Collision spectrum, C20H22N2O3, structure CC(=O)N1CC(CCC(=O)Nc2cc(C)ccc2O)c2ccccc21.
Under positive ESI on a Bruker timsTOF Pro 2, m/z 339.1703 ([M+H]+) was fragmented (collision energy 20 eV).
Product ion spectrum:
#mz,height [%],ion
124.076,6,C7H10NO+
130.066,48,C9H8N+
156.081,2,C11H10N+
172.076,47,C11H10NO+
174.092,100,C11H12NO+
198.092,2,C13H12NO+
216.102,32,C13H14NO2+
279.150,2,C18H19N2O+
297.161,4,C18H21N2O2+
321.160,9,C20H21N2O2+
339.171,14,C20H23N2O3+
CCS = 175.9
